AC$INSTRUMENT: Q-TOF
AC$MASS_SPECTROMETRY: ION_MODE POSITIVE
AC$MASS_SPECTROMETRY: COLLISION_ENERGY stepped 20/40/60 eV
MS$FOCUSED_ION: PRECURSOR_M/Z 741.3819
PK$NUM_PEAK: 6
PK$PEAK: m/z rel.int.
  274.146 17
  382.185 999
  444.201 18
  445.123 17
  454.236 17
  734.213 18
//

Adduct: [2M+Na]+
Formula: C18H25N5O3
